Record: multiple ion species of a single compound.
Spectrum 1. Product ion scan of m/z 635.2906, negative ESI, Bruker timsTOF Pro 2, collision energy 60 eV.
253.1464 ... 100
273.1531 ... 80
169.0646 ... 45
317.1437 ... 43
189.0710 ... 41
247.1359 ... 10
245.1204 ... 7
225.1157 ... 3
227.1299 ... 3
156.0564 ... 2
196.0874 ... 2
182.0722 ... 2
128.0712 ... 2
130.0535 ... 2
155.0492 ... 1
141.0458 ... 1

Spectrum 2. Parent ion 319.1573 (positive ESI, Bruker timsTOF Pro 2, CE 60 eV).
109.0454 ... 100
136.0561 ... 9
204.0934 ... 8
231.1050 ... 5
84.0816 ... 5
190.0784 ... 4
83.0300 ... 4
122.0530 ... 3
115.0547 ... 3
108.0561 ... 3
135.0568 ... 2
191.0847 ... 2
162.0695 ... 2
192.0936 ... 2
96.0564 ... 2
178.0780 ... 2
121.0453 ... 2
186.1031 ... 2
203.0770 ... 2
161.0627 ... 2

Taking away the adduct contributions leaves 318.1489 from 635.2906 as [2M-H]-, 318.1500 from 319.1573 as [M+H]+.
Formula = C16H19FN4O2
Fragments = from the [2M-H]- precursor, 253.1464 C15H17N4-; 247.1359 C13H16FN4-; 245.1204 C13H14FN4-; 227.1299 C13H15N4-
Smiles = CCC(C(=O)O)N1CCn2c(Cc3ccccc3F)nnc2C1
